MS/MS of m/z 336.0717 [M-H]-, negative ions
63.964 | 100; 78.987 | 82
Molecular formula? C16H16FNO4S. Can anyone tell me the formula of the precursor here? C16H15FNO4S-. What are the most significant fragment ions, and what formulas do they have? 78.987 CH3O2S-; 63.964 O2S-. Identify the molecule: N-(4-fluoro-2,3-dihydro-1H-inden-1-yl)-5-(methanesulfonylmethyl)furan-2-carboxamide. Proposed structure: CS(=O)(=O)Cc1ccc(C(=O)NC2CCc3c(F)cccc32)o1. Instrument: Bruker timsTOF Pro 2. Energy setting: 60 eV. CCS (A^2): 185.1.
